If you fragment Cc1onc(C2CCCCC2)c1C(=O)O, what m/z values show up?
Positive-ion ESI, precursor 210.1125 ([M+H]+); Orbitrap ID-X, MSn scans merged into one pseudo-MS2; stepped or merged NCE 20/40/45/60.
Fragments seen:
'43.018','4'  '55.054','39'[C4H7+]  '68.013','3'[C3H2NO+]
'79.054','3'  '83.085','8'[C6H11+]  '94.065','6'[C6H8N+]
'96.044','3'[C5H6NO+]  '105.070','6'  '109.028','5'
'122.096','5'[C8H12N+]  '150.091','30'[C9H12NO+]  '210.112','100'[C11H16NO3+]
